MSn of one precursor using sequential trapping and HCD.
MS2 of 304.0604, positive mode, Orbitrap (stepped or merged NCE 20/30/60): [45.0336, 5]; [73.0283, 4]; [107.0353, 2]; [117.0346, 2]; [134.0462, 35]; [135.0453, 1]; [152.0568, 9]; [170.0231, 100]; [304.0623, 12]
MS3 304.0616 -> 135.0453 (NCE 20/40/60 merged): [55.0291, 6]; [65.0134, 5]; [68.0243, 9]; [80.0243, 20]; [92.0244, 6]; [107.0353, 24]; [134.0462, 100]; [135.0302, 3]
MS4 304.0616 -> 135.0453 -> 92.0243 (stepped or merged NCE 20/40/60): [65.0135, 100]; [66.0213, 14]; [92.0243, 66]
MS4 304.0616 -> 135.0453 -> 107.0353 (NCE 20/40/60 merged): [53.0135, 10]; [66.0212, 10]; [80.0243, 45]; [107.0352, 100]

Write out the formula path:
C10H12ClFN5O3+ -(C5H4ClN5)-> C5H8FO3+
Ion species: [M+H]+
What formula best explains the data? C10H11ClFN5O3
Q: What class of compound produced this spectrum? Purine 2-deoxyribonucleosides
Which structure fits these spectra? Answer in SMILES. Nc1nc(Cl)nc2c1ncn2C1OC(CO)C(O)C1F
Compound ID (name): Clofarabine
